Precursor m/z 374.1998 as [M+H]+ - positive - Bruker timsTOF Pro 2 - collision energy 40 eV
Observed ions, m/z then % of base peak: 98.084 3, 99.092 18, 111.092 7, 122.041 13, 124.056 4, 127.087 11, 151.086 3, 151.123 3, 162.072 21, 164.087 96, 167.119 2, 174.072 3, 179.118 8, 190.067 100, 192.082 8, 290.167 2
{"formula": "C19H24FN5O2", "smiles": "Cc1noc(CN2CCN(C(=O)C3CCN(c4ccccc4F)C3)CC2)n1"}
